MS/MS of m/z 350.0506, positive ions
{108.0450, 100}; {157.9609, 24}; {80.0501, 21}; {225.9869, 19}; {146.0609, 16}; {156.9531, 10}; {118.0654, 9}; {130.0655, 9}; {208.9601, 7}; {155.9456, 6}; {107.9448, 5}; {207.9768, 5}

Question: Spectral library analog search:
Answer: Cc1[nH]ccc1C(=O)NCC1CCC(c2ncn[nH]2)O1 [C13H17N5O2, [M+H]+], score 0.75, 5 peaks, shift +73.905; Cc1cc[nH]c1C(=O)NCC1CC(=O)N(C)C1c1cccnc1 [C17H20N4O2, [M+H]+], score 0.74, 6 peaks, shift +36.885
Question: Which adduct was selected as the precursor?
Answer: [M+H]+
Question: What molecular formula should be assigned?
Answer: C15H16BrN3O2
Question: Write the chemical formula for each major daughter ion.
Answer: 225.9869 C9H9BrNO+, 157.9609 C5H5BrN+, 146.0609 C9H8NO+, 108.0450 C6H6NO+, 80.0501 C5H6N+
Question: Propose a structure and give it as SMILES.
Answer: Cn1cccc1C(=O)NC1CCOC1c1cncc(Br)c1
Question: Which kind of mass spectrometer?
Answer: Bruker timsTOF Pro 2
Question: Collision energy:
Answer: 60 eV
Question: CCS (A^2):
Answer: 176.7
